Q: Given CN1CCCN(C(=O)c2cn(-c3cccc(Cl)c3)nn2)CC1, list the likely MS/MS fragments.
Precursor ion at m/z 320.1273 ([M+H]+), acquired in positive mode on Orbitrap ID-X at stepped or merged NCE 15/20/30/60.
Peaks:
+++ > 30 %	113.107 [C6H13N2+] / 180.021 / 320.127 [C15H19ClN5O+]
++ 5–30 %	58.065 [C3H8N+] / 70.028 [C3H4NO+] / 70.065 [C4H8N+] / 113.071 [C5H9N2O+] / 117.057 / 145.052 / 178.005
+ ≤ 5 %	44.049 [C2H6N+] / 82.065 [C5H8N+] / 84.080 [C5H10N+] / 98.084 [C5H10N2+] / 115.123 [C6H15N2+] / 138.010
